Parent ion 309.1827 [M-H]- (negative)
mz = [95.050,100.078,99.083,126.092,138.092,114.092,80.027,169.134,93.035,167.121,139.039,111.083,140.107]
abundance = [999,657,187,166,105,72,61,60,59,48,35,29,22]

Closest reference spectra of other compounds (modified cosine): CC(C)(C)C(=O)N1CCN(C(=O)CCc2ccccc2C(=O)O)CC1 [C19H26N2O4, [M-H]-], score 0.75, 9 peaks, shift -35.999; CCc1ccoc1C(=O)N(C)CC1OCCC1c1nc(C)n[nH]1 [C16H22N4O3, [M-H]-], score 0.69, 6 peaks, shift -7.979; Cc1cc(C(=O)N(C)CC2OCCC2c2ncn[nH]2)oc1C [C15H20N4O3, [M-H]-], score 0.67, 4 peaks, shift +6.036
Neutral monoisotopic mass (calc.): 310.1893
Formula: C16H26N2O4
Which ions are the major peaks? 100.078 C5H10NO-; 99.083 C6H11O-; 95.050 C6H7O-
Propose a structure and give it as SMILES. CC(C)(C)C(=O)N1CCN(C(=O)CC2(CC(=O)O)CC2)CC1
Instrument: Bruker timsTOF Pro 2
Which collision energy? 60 eV
Collision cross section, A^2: 179.3
